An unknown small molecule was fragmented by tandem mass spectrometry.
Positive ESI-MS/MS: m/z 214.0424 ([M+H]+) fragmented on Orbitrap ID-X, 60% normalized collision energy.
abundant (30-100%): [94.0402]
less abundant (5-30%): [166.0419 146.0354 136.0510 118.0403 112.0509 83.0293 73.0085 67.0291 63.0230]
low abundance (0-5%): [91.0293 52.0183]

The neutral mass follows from [M+H]+ as 214.0424 - 1.0073 = 213.0351 Da.
A 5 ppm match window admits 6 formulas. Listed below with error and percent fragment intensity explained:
C8H5F2N3O2 +0.7 ppm, 100%
C11H7N3S -4.4 ppm, 73%
C5H6F3N3O3 -4.7 ppm, 35%
Flag: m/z 146.0354 has no C11H7N3S-derived formula; C8H5F2N3O2 gives C7H4N3O+.
Fragment-based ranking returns C8H5F2N3O2; error = +0.7 ppm, RDBE = 7.
Main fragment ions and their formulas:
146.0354 C7H4N3O+, loss of CH2F2O
136.0510 C6H6N3O+, loss of C2F2O
118.0403 C6H4N3+, loss of C2H2F2O2
Assign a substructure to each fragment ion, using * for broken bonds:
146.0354 *C(=O)c1cnc2ccnn2c1*
118.0403 *c1cnc2ccnn2c1*
It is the C8H5F2N3O2 compound drawn as O=C(O)c1cnc2ccnn2c1C(F)F.
